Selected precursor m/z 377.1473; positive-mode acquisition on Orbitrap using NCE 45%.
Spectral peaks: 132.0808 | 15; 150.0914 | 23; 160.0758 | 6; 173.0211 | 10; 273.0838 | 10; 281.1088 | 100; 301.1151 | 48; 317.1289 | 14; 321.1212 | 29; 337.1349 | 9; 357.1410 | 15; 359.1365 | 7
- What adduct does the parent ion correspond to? [M+H]+
- Neutral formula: C20H19F3N2O2
- Structure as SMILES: CCC(=O)N1CCCc2ccc(NC(=O)c3ccccc3C(F)(F)F)cc21
- Name: N-(1-propanoyl-1,2,3,4-tetrahydroquinolin-7-yl)-2-(trifluoromethyl)benzamide
